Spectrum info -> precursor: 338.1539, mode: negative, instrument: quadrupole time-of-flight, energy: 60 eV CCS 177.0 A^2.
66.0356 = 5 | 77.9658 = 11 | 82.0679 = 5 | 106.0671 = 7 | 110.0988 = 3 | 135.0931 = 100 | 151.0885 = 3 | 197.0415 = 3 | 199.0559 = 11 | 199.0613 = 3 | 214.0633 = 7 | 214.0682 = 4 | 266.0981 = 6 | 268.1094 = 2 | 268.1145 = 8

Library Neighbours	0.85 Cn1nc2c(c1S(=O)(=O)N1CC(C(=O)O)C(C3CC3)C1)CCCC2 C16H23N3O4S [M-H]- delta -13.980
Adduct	[M-H]-
Candidate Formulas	C19H21F4N (+0.5 ppm), C16H25N3O3S (-1.4 ppm), C13H26FN3O4S (-4.8 ppm), C13H23F6NO2 (-6.3 ppm), C11H22F5N3O3 (+9.0 ppm); 43 CHNOPSFCl formulas within 10 ppm
Formula	C16H25N3O3S
Fragments	268.1145 C12H18N3O2S-; 266.0981 C12H16N3O2S-; 135.0931 C8H11N2-; 106.0671 C7H8N-; 77.9658 NO2S-
Smiles	Cn1nc2c(c1S(=O)(=O)NC1C3CCOC3C1(C)C)CCCC2
